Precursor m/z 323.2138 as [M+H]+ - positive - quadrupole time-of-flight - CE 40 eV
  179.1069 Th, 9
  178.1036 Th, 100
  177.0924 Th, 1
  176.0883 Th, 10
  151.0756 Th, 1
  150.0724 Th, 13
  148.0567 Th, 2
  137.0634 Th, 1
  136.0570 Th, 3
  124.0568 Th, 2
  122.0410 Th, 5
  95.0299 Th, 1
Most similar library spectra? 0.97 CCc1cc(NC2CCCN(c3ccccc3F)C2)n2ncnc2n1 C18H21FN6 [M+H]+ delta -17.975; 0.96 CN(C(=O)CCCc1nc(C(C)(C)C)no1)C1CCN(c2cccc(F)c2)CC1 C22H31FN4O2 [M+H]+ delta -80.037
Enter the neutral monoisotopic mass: 322.2057
Possible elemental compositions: C19H31O2P (+1.1 ppm), C18H27FN2O2 (+2.7 ppm), C13H28ClFN6 (+5.3 ppm); 18 CHNOPSFCl formulas within 10 ppm
What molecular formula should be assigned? C18H27FN2O2
Peak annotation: 178.1036 C11H13FN+; 176.0883 C11H11FN+; 150.0724 C9H9FN+
Translate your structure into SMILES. OC(CNC1CCCN(c2cccc(F)c2)C1)CC1(O)CCC1
